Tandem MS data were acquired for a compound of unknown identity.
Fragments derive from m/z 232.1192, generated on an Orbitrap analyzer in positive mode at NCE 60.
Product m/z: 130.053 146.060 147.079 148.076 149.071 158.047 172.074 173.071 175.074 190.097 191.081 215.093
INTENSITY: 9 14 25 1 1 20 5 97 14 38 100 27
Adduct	[M+H]+
Fragments	215.093 C11H11N4O+; 173.071 C10H9N2O+; 172.074 C9H8N4+; 158.047 C9H6N2O+; 130.053 C8H6N2+
Neutral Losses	H3N (ammonia) to 215.093
Formula	C11H13N5O
Rdbe	8
Smiles	COc1ccc2c(C)nc(N=C(N)N)nc2c1
Name	MPO-IN-28
